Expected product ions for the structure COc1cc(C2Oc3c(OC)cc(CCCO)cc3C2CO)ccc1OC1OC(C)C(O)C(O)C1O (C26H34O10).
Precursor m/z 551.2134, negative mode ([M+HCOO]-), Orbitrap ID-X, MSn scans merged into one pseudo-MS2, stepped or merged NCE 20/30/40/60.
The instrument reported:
44.9978 33
65.0396 10
67.0188 9
78.0110 14
89.0032 10
93.0345 95
95.0138 6
106.0060 8
121.0294 44
123.0087 12
137.0242 35
138.0322 10
153.0555 44
155.0348 10
173.0453 100
181.0139 5
182.0218 10
197.0449 29
353.0854 14
371.0963 12
